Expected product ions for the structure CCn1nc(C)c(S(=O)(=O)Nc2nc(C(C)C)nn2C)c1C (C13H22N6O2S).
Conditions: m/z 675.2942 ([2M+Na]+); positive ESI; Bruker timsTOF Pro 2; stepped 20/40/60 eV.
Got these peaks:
strong (>30%): 349.142
medium (5-30%): 125.108 187.054
weak (<5%): 140.104 147.091 203.061 123.094 125.103 203.065
Ion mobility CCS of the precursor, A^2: 261.3
